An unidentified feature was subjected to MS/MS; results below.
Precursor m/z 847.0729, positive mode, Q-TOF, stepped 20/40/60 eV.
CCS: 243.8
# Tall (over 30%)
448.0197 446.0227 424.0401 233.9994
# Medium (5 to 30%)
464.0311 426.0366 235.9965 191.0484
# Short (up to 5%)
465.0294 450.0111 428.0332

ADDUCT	[2M+H]+
FORMULA	C17H14ClF4NO3S
GROUPS	amide; sulfone; benzene ring; trifluoromethyl; aryl fluoride; aryl chloride
SMILES	CC(NC(=O)c1cc(S(C)(=O)=O)ccc1Cl)(c1ccc(F)cc1)C(F)(F)F
